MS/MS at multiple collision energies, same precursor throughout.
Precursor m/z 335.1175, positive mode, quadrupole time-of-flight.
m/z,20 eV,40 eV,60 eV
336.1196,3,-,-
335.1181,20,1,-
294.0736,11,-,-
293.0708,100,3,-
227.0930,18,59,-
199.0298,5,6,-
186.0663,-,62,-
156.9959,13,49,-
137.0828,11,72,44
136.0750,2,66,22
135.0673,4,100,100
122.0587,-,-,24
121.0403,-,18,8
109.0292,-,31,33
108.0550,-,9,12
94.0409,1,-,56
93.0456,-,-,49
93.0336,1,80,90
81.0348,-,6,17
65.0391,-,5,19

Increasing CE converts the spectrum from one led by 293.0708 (C12H13N4O3S+) to one led by 135.0673 (C6H7N4+).
ADDUCT: [M+H]+
FRAGMENTS: 293.0708 C12H13N4O3S+; 156.9959 C6H5O3S+; 137.0828 C6H9N4+; 135.0673 C6H7N4+; 108.0550 C5H6N3+; 93.0456 C5H5N2+; 93.0336 C6H5O+; 65.0391 C5H5+
FORMULA: C15H18N4O3S
SMILES: Cc1c(C#N)c(NS(=O)(=O)c2ccc(OC(C)C)cc2)nn1C
NAME: N-(4-cyano-1,5-dimethyl-1H-pyrazol-3-yl)-4-(propan-2-yloxy)benzene-1-sulfonamide
